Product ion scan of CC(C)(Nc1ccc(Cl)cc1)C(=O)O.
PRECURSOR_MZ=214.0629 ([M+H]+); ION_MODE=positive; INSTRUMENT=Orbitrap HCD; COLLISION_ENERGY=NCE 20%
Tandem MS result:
strong (>30%): 127.018 128.026 168.057
medium (5-30%): 214.062
